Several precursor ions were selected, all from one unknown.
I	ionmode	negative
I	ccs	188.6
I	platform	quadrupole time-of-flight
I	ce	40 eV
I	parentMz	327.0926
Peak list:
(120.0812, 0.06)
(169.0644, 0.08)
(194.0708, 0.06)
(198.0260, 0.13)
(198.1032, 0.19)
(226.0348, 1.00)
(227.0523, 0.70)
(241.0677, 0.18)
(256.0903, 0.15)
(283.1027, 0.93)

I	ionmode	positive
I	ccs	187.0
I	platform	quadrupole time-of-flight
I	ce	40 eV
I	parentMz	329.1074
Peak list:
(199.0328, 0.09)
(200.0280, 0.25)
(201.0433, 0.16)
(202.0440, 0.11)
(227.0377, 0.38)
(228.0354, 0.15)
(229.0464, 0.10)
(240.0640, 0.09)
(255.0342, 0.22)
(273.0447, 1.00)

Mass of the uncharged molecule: 328.0999 from 327.0926 as [M-H]-; 328.1001 from 329.1074 as [M+H]+.
1. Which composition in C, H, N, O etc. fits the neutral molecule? C16H16N4O2S
2. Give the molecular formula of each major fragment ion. from the [M+H]+ precursor, 273.0447 C12H9N4O2S+; 255.0342 C12H7N4OS+
3. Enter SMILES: CCC(C)n1ncc2c(C(=O)O)cc(C=Cc3nccs3)nc21
